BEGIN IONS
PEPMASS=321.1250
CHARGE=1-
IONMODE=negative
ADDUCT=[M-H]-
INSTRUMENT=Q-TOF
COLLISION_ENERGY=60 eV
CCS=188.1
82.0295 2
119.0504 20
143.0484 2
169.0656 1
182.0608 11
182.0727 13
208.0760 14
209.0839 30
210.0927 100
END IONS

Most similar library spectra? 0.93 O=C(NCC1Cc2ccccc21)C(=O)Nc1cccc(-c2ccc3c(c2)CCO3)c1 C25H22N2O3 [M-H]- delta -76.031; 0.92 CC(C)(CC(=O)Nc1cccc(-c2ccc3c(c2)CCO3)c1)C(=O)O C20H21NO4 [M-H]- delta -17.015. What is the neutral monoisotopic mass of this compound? 322.1317. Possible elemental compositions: C19H18N2O3 (+1.7 ppm), C14H19ClN6O (+4.3 ppm), C10H23N6O2PS (-5.6 ppm); 48 CHNOPSFCl formulas within 10 ppm. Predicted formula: C19H18N2O3. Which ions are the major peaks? 210.0927 C14H12NO-; 209.0839 C14H11NO-; 208.0760 C14H10NO-; 182.0727 C13H10O-; 119.0504 C8H7O-. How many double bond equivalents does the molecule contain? 12. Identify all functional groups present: amide; lactam; benzene ring. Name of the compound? (2R)-N-[3-(2,3-dihydro-1-benzofuran-5-yl)phenyl]-5-oxopyrrolidine-2-carboxamide. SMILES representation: c12ccc(-c3cccc(NC(=O)C4CCC(=O)N4)c3)cc1CCO2.
